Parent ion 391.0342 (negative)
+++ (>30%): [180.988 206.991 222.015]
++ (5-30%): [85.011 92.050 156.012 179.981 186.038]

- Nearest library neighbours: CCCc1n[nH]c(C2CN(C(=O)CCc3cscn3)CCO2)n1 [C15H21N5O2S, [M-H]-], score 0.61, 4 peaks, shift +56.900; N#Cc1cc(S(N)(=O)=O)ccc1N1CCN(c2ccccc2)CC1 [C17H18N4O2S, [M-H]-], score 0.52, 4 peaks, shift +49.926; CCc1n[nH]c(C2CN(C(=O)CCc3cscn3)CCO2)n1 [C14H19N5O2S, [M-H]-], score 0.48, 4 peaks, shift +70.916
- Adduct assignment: [M-H]-
- Candidate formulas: C14H7F3N8OS (-0.2 ppm), C14H13ClF3N4O2P (-0.5 ppm), C18H17ClN2O2S2 (-1.3 ppm), C10H10ClFN8O6 (+4.8 ppm); 122 CHNOPSFCl formulas within 5 ppm
- Give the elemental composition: C18H17ClN2O2S2
- Precursor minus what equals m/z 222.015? C7H7NO2S
- Propose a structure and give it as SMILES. Cc1nc(-c2ccc(Cl)cc2)sc1CCNS(=O)(=O)c1ccccc1
- Instrument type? Orbitrap ID-X
- Collision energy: NCE 60%
